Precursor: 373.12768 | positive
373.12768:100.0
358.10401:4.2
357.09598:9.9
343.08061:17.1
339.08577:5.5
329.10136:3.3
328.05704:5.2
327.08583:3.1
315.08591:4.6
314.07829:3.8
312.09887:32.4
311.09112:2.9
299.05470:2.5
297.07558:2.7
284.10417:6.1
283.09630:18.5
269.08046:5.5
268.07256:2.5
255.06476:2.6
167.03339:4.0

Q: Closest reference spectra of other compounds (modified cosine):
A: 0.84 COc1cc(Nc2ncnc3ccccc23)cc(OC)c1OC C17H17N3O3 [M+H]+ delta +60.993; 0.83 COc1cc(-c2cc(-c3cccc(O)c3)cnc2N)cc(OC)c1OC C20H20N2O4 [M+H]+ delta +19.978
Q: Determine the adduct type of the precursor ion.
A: [M+H]+
Q: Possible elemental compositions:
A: C15H27Cl2FN2OS (-0.3 ppm), C14H21FN6OS2 (+0.5 ppm), C20H20O7 (-1.3 ppm), C16H25ClN4S2 (-1.4 ppm), C17H20N6S2 (+3.5 ppm); 62 CHNOPSFCl formulas within 5 ppm
Q: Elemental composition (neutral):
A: C20H20O7
Q: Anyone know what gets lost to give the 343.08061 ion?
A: C2H6
Q: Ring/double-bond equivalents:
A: 11
Q: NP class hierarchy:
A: Shikimates and Phenylpropanoids; Flavonoids; Flavones
Q: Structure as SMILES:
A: COc1cc(OC)c2c(=O)cc(-c3cc(OC)c(OC)c(OC)c3)oc2c1
Q: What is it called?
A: 5,7,3',4',5'-Pentamethoxyflavone
Q: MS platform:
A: Orbitrap ID-X
Q: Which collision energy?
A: merged NCE 20/45/60
